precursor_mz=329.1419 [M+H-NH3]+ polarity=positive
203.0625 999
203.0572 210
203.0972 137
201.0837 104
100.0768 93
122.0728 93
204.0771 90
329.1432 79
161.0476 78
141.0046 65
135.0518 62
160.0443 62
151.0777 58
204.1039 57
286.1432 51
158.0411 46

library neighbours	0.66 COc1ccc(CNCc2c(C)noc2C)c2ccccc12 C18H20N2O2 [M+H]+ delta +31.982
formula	C17H20FN5O2
groups	amide, urea, benzene ring, pyrazole, aryl fluoride
smiles	Cc1cc(C(=O)N2CCCN(C(N)=O)CC2)nn1-c1cccc(F)c1
instrument	Bruker timsTOF Pro 2
collision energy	40 eV
ccs	170.3
